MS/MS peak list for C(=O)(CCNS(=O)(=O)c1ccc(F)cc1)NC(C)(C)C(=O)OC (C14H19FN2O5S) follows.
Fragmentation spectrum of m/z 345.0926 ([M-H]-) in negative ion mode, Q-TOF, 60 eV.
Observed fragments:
70.0062 5
78.9732 4 HNO2S-
79.9816 7 H2NO2S-
82.0667 3 C5H8N-
83.0509 10 C5H7O-
95.0314 9 C6H4F-
108.0453 6 C6H6NO-
110.0414 25
111.0329 35 C5H5NO2-
126.0566 100 C6H8NO2-
158.9940 2 C6H4FO2S-
174.0032 24 C6H5FNO2S-
